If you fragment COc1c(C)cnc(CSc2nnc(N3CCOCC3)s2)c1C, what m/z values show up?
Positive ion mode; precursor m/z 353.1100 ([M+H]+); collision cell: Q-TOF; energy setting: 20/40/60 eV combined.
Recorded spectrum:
data = [(77.039, 0.03), (93.071, 0.03), (120.082, 0.08, "C8H10N+"), (121.089, 0.03, "C8H11N+"), (136.077, 0.13, "C8H10NO+"), (150.092, 0.08, "C9H12NO+"), (151.100, 0.05), (166.033, 0.18, "C8H8NOS+"), (172.055, 0.12, "C6H10N3OS+"), (182.064, 1.00, "C9H12NOS+"), (320.131, 0.05), (353.111, 0.55, "C15H21N4O2S2+")]
